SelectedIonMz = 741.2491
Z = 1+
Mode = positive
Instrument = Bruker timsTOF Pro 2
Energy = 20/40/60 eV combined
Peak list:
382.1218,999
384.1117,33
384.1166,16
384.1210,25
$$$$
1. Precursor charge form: [2M+Na]+
2. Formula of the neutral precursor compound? C18H21N3O3S
